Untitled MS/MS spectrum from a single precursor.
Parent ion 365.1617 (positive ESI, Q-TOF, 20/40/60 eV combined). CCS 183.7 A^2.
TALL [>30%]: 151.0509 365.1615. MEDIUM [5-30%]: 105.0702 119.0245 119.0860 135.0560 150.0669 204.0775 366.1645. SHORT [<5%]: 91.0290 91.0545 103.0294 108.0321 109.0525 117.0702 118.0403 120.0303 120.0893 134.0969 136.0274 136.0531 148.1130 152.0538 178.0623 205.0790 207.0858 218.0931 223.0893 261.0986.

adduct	[M+H]+
formula	C20H20N4O3
smiles	C1(c2nc(-c3ccnc(OC)c3)no2)CC(=O)N(CCc2ccccc2)C1
